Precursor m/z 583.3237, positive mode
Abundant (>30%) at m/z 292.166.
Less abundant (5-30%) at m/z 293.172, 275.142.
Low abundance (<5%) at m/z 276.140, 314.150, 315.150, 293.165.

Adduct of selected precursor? [2M+H]+
What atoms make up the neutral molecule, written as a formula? C15H21N3O3
Exercise: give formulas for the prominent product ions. 292.166 C15H22N3O3+
Instrument: Bruker timsTOF Pro 2
Energy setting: 20 eV
Collision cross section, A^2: 242.6
